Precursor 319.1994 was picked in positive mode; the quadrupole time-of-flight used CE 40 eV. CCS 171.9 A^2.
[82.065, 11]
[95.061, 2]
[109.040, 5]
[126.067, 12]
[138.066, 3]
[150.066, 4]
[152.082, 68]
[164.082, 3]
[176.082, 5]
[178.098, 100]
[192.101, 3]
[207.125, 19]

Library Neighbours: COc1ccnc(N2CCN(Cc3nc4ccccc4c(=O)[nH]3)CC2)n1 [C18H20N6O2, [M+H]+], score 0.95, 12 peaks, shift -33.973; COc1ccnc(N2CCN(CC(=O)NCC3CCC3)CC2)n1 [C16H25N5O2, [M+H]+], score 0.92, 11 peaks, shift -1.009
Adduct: [M+H]+
Formula: C14H22N8O
Smiles: CCCn1nnnc1CN1CCN(c2nccc(OC)n2)CC1
